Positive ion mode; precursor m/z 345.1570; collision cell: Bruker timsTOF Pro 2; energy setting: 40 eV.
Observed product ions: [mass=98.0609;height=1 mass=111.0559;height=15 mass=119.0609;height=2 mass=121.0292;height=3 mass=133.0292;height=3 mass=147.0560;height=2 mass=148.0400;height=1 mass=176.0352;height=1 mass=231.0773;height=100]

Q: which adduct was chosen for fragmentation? [M+H]+
Molecular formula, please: C17H20N4O4
Which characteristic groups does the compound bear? amide; lactam; benzene ring
Top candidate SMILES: CCc1nc(COc2ccc(C(=O)NC3CCN(C)C3=O)cc2)no1
